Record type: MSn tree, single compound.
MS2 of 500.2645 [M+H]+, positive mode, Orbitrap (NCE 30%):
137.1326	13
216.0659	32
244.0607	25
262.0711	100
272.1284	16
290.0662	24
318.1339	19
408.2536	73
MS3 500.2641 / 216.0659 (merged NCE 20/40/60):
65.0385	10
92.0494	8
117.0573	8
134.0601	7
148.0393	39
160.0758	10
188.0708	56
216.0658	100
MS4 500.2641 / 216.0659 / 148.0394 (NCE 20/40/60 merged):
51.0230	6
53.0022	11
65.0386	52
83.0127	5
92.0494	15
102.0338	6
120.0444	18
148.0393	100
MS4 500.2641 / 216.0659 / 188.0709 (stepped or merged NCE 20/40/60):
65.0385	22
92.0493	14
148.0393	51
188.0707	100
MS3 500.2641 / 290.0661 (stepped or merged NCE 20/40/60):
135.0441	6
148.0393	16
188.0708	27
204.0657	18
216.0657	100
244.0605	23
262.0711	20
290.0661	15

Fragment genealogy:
C28H38NO7+, minus C16H28O4 gives C12H10NO3+, minus C4H4O gives C8H6NO2+
C28H38NO7+, minus C16H28O4 gives C12H10NO3+, minus CO gives C11H10NO2+
C28H38NO7+, minus C14H26O gives C14H12NO6+
- Give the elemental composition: C28H37NO7
- What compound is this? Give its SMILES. CC(C)=CCCC(C)=CCCC(C)=CCc1c(O)cc2c(c1O)CN(C(CCC(=O)O)C(=O)O)C2=O
- Record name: 2-[5,7-dihydroxy-3-oxo-6-[(2E,6E)-3,7,11-trimethyldodeca-2,6,10-trienyl]-1H-isoindol-2-yl]pentanedioic acid
